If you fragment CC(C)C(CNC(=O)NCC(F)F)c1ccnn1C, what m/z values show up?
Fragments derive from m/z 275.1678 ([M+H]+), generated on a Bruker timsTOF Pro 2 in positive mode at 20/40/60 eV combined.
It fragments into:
+++ [over 30%]: 95.0606 [C5H7N2+] 194.1293 [C10H16N3O+] 275.1685 [C12H21F2N4O+] | ++ [5 to 30%]: 83.0601 [C4H7N2+] 109.0763 [C6H9N2+] 123.0921 [C7H11N2+] 151.1233 [C9H15N2+] 168.1498 [C9H18N3+] | + [up to 5%]: 82.0472 [C2H6F2N+] 121.0767 [C4H10FN2O+] 139.1230 [C8H15N2+]
